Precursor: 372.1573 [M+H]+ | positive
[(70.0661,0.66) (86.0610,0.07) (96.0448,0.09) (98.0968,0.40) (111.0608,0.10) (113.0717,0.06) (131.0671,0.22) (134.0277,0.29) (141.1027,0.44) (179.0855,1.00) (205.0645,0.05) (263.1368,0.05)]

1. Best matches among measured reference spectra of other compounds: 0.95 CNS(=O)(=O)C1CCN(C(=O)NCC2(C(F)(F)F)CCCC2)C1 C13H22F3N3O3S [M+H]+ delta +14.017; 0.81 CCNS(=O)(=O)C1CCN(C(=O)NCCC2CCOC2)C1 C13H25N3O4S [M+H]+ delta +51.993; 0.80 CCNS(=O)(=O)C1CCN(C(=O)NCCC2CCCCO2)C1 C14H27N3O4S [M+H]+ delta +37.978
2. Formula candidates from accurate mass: C14H24F3N3O3S (+2.6 ppm), C11H22F5N3O5 (+5.6 ppm), C11H20F3N7O4 (-7.7 ppm), C12H23F6N3OS (+9.2 ppm); 78 CHNOPSFCl formulas within 10 ppm
3. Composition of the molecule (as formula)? C14H24F3N3O3S
4. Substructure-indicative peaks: 70.0661 = pyrrolinium (proline/pyrrolidine immonium)
5. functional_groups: sulfonamide; urea; pyrrolidine; trifluoromethyl
6. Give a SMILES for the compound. C1CN(C(=O)NCC2(C(F)(F)F)CCCC2)CC1S(=O)(=O)NCC
7. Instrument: Bruker timsTOF Pro 2
8. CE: 40 eV
9. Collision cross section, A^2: 178.7
